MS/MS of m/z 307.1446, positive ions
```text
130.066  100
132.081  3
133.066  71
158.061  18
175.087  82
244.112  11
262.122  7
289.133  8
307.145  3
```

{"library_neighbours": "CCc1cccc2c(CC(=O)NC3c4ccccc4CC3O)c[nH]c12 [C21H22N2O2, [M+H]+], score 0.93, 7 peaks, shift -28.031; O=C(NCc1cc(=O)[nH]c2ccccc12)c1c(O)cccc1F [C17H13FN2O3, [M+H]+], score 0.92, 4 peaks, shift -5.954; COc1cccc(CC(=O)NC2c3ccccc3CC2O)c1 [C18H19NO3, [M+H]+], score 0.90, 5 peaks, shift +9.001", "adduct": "[M+H]+", "formula": "C19H18N2O2", "precursor_ion": "C19H19N2O2+", "fragments": "289.133 C19H17N2O+; 175.087 C10H11N2O+; 158.061 C10H8NO+; 133.066 C9H9O+; 130.066 C9H8N+", "neutral_losses": "H2O (water) to 289.133", "diagnostic_ions": "130.066 = indolylmethyl (quinolinium)", "smiles": "O=C(Cc1c[nH]c2ccccc12)NC1c2ccccc2CC1O", "name": "N-[(1R,2S)-2-hydroxy-2,3-dihydro-1H-inden-1-yl]-2-(1H-indol-3-yl)acetamide", "instrument": "Bruker timsTOF Pro 2", "collision_energy": "20 eV", "ccs": "256.0"}
